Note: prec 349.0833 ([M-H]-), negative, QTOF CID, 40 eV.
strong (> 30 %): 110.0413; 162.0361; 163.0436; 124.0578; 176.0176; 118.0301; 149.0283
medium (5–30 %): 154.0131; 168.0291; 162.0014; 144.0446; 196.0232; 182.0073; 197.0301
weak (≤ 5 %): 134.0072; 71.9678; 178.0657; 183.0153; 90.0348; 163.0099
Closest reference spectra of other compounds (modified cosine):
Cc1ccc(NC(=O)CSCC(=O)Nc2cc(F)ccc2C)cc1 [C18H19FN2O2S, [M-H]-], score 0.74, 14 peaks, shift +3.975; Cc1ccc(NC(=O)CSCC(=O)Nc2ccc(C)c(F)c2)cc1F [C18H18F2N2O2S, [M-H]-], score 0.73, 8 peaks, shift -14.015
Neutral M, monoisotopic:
350.0901
Empirical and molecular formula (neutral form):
C17H16F2N2O2S
Double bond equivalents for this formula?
10
What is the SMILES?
Cc1ccc(NC(=O)CSCC(=O)Nc2ccccc2F)cc1F
